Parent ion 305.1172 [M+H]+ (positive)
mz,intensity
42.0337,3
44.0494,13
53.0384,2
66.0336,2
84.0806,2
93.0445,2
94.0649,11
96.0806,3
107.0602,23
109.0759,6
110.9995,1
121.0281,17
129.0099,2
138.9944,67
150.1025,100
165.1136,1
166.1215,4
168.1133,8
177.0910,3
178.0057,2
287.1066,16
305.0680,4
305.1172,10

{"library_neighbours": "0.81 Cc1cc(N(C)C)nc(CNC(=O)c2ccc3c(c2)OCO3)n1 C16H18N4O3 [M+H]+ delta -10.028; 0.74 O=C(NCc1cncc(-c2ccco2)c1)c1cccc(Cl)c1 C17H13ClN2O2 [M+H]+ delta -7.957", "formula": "C15H17ClN4O", "precursor_ion": "C15H18ClN4O+", "fragments": "287.1066 C15H16ClN4+; 150.1025 C8H12N3+; 138.9944 C7H4ClO+; 109.0759 C6H9N2+; 107.0602 C6H7N2+; 94.0649 C6H8N+; 44.0494 C2H6N+", "groups": "amide; benzene ring; pyrimidine; aryl chloride", "smiles": "Cc1cc(N(C)C)nc(CNC(=O)c2cccc(Cl)c2)n1", "instrument": "Orbitrap ID-X", "collision_energy": "NCE 45%"}
